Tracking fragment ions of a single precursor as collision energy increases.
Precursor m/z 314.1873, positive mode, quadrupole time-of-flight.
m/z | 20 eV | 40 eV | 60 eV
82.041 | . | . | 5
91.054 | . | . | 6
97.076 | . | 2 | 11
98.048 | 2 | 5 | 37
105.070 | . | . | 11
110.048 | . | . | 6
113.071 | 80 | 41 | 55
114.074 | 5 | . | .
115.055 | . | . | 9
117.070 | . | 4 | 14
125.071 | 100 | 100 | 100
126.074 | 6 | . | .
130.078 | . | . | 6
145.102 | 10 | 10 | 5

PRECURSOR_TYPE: [M+H]+. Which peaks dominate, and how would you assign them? 145.102 C11H13+, 125.071 C6H9N2O+, 117.070 C9H9+, 113.071 C5H9N2O+, 105.070 C8H9+, 98.048 C4H6N2O+, 97.076 C5H9N2+. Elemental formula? C18H23N3O2. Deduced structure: c1ccc(C)cc1C1(C(=O)NCc2cn(C)nc2OC)CCC1.
